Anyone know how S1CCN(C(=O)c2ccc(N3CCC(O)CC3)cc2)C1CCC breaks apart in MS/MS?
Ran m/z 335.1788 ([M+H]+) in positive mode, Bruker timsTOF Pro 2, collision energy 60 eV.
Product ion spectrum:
strong (>30%): 105.058 [C7H7N+] 119.074 [C8H9N+] 132.045 [C8H6NO+] 146.061 [C9H8NO+] 159.105 [C11H13N+] 161.071 [C9H9N2O+] 175.087 [C10H11N2O+] 177.115 [C11H15NO+]
